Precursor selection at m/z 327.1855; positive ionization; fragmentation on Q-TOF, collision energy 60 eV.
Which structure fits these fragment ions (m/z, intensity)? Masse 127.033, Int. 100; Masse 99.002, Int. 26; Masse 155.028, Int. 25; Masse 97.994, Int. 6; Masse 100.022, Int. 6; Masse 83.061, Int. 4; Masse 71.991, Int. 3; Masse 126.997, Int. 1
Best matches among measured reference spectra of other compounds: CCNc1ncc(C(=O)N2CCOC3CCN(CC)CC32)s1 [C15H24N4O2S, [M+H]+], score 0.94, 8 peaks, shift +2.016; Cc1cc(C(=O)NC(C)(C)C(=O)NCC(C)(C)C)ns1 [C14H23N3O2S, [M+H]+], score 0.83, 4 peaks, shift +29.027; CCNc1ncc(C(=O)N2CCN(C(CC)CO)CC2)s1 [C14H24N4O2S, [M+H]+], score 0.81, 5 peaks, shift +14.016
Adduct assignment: [M+H]+
Formula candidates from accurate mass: C15H26N4O2S (+1.8 ppm), C16H27N2O3P (+7.0 ppm), C15H23FN4O3 (+8.6 ppm), C18H28FO2P (-8.8 ppm), C19H28ClFO (-9.3 ppm); 29 CHNOPSFCl formulas within 10 ppm
What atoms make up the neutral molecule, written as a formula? C15H26N4O2S
Can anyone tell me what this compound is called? 2-(ethylamino)-N-{[4-(2-methylpropyl)morpholin-2-yl]methyl}-1,3-thiazole-5-carboxamide
Which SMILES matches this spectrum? CCNc1ncc(C(=O)NCC2CN(CC(C)C)CCO2)s1
